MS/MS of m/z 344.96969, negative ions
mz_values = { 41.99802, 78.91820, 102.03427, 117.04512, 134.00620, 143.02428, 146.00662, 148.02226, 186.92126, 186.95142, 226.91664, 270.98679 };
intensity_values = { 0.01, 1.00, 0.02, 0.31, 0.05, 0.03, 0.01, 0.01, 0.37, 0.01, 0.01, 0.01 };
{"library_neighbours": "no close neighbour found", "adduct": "[M-H]-", "neutral_mass": "345.9775", "formula": "C15H11BrN2OS", "fragments": "186.92126 C6H4BrS-; 134.00620 C7H4NS-; 117.04512 C7H5N2-; 78.91820 Br-", "diagnostic_ions": "78.91820 = bromide", "groups": "amide, nitrile, thioether, benzene ring, aryl bromide", "smiles": "N#Cc1ccc(NC(=O)CSc2ccc(Br)cc2)cc1", "instrument": "Orbitrap ID-X", "collision_energy": "60% (normalized)"}
